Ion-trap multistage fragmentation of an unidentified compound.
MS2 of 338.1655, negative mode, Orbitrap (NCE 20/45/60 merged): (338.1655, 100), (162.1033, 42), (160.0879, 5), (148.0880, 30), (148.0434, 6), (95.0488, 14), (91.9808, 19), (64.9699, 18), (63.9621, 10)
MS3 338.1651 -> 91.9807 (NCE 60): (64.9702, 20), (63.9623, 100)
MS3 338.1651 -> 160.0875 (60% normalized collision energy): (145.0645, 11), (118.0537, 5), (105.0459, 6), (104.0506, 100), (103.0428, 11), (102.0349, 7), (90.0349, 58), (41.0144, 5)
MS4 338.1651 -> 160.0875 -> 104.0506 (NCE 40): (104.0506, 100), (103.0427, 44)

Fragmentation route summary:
C15H24N5O2S- -(C14H22N4)-> CH2NO2S-
C15H24N5O2S- -(C6H14N2O2S)-> C9H10N3- -(C2H4N2)-> C7H6N-
{"adduct": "[M-H]-", "formula": "C15H25N5O2S", "smiles": "Cc1nc(C2CN(S(=O)(=O)N3CCCCC3)CC2C2CC2)n[nH]1"}
